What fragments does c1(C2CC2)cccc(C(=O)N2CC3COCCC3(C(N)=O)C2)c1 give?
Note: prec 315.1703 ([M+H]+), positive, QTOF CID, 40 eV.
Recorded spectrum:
**> 30 %** 145.066 [C10H9O+]
**5–30 %** 91.055 [C7H7+]	115.055 [C9H7+]	117.071 [C9H9+]
